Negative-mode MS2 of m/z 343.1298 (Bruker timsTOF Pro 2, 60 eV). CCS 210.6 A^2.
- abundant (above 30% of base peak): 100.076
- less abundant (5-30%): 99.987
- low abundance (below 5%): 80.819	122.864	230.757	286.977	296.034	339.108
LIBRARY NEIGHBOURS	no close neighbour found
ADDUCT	[M-H]-
FORMULA	C18H20N2O5
PRECURSOR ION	C18H19N2O5-
SMILES	CC(=O)N(Cc1ccc(NC(=O)c2cc(C(=O)O)co2)cc1)C(C)C
NAME	5-[(4-{[N-(propan-2-yl)acetamido]methyl}phenyl)carbamoyl]furan-3-carboxylic acid
